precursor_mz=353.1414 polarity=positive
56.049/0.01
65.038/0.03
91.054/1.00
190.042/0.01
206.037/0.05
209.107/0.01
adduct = [M+H]+
formula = C21H21ClN2O
smiles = OC1(c2cc3ccccc3nc2Cl)CCN(Cc2ccccc2)CC1
instrument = Orbitrap ID-X
collision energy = NCE 60%
